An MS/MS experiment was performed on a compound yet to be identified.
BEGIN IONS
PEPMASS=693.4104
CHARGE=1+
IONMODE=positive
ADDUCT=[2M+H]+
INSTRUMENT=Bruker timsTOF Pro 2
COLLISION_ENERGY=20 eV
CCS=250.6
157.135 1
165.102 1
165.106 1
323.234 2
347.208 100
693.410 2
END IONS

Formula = C18H26N4O3
Groups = amide; urea; benzene ring
Name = 4-[({[4-(carbamoylmethyl)phenyl]methyl}carbamoyl)amino]-N-methylcyclohexane-1-carboxamide
Smiles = CNC(=O)C1CCC(NC(=O)NCc2ccc(CC(N)=O)cc2)CC1
